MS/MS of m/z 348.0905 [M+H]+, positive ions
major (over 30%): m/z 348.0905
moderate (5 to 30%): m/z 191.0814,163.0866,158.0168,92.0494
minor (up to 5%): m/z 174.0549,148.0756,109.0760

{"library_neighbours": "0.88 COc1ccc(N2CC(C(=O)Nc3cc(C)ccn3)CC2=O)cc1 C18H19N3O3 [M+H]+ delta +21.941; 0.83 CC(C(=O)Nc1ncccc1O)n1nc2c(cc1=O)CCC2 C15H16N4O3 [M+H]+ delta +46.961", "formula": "C17H15ClFN3O2", "precursor_ion": "C17H16ClFN3O2+", "fragments": "191.0814 C10H11N2O2+; 163.0866 C9H11N2O+; 92.0494 C6H6N+", "rdbe": "11", "smiles": "O=C(NCc1cccnc1)C1CC(=O)N(c2ccc(Cl)c(F)c2)C1", "name": "EiM08-09420", "instrument": "Orbitrap ID-X", "collision_energy": "NCE 20%"}
